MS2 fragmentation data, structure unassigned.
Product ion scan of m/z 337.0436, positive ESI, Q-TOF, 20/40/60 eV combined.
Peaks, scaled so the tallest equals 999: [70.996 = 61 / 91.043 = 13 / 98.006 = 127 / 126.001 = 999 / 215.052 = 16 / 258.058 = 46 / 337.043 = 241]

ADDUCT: [M+H]+
FORMULA: C13H12N4O3S2
SMILES: Cc1ncsc1-c1nc(-c2cccc(NS(C)(=O)=O)c2)no1
